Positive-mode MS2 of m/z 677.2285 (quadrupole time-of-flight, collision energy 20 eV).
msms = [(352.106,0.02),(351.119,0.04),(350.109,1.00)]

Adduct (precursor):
[2M+Na]+
Provide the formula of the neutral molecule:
C15H16F3N3O2
Anyone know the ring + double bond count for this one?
8
